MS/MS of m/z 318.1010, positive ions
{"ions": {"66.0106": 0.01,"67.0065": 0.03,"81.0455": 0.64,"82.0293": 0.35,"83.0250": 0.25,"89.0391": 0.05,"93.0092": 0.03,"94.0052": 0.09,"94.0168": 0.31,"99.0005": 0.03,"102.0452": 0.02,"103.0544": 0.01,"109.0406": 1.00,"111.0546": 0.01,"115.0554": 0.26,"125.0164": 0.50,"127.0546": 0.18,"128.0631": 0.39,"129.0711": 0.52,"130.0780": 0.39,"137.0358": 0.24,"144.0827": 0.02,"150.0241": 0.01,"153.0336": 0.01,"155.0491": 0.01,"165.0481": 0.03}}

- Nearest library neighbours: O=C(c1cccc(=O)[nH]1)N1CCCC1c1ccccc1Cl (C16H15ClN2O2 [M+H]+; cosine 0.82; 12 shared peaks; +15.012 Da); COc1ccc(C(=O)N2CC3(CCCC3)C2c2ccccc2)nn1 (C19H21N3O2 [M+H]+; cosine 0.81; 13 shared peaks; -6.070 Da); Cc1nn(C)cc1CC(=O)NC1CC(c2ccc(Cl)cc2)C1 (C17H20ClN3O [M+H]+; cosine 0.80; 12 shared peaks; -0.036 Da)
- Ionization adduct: [M+H]+
- Formulas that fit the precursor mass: C13H19NO6S (+1.3 ppm), C16H16ClN3O2 (+2.0 ppm), C13H20Cl2F3N (+3.9 ppm), C12H20N3O3PS (-8.1 ppm), C13H20ClN3O2S (-8.7 ppm); 55 CHNOPSFCl formulas within 10 ppm
- Composition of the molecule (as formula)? C16H16ClN3O2
- Write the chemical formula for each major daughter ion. 129.0711 C10H9+; 125.0164 C7H6Cl+; 81.0455 C4H5N2+
- Key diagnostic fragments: 125.0164 = chlorobenzyl
- Can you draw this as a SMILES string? COc1ccc(C(=O)N2CCC(c3ccc(Cl)cc3)C2)nn1
- MS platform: Bruker timsTOF Pro 2
- CE: 60 eV
- CCS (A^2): 176.1
